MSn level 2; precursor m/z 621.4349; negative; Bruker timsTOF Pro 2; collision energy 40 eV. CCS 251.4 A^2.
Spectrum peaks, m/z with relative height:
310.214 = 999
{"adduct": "[2M-H]-", "neutral_mass": "311.2209", "formula": "C16H29N3O3", "fragments": "310.214 C16H28N3O3-", "rdbe": "4"}
